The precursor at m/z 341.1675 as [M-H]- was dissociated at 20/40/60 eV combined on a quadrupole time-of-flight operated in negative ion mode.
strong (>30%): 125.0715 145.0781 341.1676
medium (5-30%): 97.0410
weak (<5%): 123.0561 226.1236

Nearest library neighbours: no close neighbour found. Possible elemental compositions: C21H27O2P (-0.3 ppm), C13H23FN8S (-0.8 ppm), C20H23FN2O2 (+1.2 ppm), C18H28FO3P (-3.6 ppm); 43 CHNOPSFCl formulas within 10 ppm. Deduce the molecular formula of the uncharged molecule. C20H23FN2O2. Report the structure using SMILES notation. CN(Cc1ccccc1OCc1ccccc1)C(=O)C1CC(F)CN1.
